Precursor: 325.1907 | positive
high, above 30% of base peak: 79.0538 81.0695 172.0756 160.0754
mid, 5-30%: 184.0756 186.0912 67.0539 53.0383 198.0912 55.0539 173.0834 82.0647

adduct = [M+H]+
candidate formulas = C17H28ClF3 (+0.8 ppm), C20H24N2O2 (-1.1 ppm), C17H25FN2O3 (-4.6 ppm); 13 CHNOPSFCl formulas within 5 ppm
formula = C20H24N2O2
precursor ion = C20H25N2O2+
class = Alkaloids and derivatives / Cinchona alkaloids
smiles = C1C2CCN(CC2C=C)C1C(O)c1ccnc2ccc(OC)cc12
instrument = Orbitrap ID-X
collision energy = NCE 60
